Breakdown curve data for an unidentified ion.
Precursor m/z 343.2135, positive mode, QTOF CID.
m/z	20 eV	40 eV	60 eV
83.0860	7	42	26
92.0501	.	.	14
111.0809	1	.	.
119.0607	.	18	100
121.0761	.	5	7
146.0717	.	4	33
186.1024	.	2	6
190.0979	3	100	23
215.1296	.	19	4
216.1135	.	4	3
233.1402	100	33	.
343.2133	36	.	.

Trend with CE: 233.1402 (C12H17N4O+) dominant early, 119.0607 (C7H7N2+) dominant late.
Adduct: [M+H]+
Fragments: 233.1402 C12H17N4O+, 215.1296 C12H15N4+, 190.0979 C10H12N3O+, 146.0717 C8H8N3+, 119.0607 C7H7N2+, 92.0501 C6H6N+, 83.0860 C6H11+
Formula: C19H26N4O2
Smiles: O=C(c1ccnc(C2CC2)n1)N1CCN(C(=O)C2CCCCC2)CC1
